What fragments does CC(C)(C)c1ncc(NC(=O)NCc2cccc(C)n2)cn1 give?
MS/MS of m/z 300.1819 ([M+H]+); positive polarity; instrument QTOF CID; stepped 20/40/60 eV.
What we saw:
mass = [300.182, 178.098, 163.075, 162.066, 149.072, 148.051, 123.092, 122.035, 106.065, 79.054, 77.039]
y = [0.05, 0.57, 0.05, 0.02, 0.08, 0.03, 1.00, 0.02, 0.94, 0.21, 0.17]
